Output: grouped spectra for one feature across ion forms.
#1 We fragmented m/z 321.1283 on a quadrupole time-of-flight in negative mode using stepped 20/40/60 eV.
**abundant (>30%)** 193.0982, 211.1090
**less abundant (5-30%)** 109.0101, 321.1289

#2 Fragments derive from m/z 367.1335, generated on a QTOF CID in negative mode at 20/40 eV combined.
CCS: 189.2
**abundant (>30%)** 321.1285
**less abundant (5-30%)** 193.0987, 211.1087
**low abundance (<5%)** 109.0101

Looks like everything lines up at 322.1356 from 321.1283 as [M-H]-; 322.1353 from 367.1335 as [M+HCOO]- neutral.
Predicted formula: C16H22N2O3S. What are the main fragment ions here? from the [M+HCOO]- precursor, 321.1285 C16H21N2O3S-; 211.1087 C10H15N2O3-; 193.0987 C10H13N2O2-; 109.0101 C6H5S-. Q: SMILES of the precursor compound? O=C(CCCNC(=O)C1CC1)NCC1OCCc2sccc21.
